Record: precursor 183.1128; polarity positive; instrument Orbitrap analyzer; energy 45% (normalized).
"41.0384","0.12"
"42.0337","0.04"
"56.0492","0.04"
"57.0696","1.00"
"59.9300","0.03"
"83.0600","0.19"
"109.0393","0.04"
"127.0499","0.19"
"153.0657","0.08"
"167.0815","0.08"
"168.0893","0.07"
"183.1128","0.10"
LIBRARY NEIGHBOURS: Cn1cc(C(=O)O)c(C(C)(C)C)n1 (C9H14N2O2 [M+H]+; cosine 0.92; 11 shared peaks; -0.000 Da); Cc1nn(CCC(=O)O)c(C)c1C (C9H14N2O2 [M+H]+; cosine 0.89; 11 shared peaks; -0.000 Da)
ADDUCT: [M+H]+
NEUTRAL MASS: 182.1055
CANDIDATE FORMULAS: C9H14N2O2 (0.0 ppm), C4H15ClN6 (+4.7 ppm)
FORMULA: C9H14N2O2
NEUTRAL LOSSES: CH3 (a methyl radical) to 168.0893, C4H8 (butene) to 127.0499
DIAGNOSTIC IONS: 57.0696 = butyl cation
GROUPS: carboxylic acid; pyrazole
SMILES: Cn1nc(C(C)(C)C)cc1C(=O)O
